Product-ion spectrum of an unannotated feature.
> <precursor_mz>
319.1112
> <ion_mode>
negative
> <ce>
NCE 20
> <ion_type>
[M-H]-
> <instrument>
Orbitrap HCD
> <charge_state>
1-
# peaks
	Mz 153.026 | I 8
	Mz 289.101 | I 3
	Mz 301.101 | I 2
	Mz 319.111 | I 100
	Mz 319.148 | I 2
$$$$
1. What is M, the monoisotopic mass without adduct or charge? 320.1197
2. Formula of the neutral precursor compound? C14H14F2N6O
3. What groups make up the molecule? alcohol, aniline nitrogen, benzene ring, pyrazole, pyrimidine, aryl fluoride
4. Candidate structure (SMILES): Cn1ncc2c(NCCO)nc(Nc3ccc(F)c(F)c3)nc21
